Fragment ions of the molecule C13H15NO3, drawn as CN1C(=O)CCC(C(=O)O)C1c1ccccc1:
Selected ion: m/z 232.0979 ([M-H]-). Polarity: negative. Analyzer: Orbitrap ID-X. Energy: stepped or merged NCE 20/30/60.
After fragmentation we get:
Intense (above 30% of base peak)	232.0971, 188.1075, 131.0862
Faint (below 5%)	44.9977
